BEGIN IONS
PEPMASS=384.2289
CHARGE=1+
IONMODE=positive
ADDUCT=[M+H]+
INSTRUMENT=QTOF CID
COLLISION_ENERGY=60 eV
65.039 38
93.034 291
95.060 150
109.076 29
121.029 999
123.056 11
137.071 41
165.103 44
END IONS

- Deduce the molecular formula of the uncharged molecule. C22H29N3O3
- Assigned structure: Cn1cc(C2OCCCC2NC(=O)c2ccc(OC3CCCCC3)cc2)cn1
